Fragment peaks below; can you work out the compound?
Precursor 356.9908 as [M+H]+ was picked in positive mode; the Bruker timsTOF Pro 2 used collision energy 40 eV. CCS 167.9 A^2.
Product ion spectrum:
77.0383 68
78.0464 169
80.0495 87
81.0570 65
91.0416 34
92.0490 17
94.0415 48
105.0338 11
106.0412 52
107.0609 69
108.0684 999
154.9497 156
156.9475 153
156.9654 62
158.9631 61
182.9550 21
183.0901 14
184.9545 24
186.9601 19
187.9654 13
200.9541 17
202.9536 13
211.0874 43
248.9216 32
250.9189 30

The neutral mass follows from [M+H]+ as 356.9908 - 1.0073 = 355.9835 Da.
The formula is C13H13BrN2O3S (+1.4 ppm, RDBE 8).
Fragment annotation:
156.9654 C6H6Br+, loss of C7H8N2O3S
154.9497 C6H4Br+, loss of C7H10N2O3S
108.0684 C6H8N2+, loss of C7H6BrO3S
107.0609 C6H7N2+, loss of C7H7BrO3S
106.0412 C7H6O+, loss of C6H8BrN2O2S
91.0416 C6H5N+, loss of C7H9BrNO3S
80.0495 C5H6N+, loss of C8H8BrNO3S
78.0464 C6H6+, loss of C7H8BrN2O3S
77.0383 C6H5+, loss of C7H9BrN2O3S; phenyl
Taken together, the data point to COc1ccc(Br)cc1S(=O)(=O)Nc1ncccc1C (C13H13BrN2O3S).
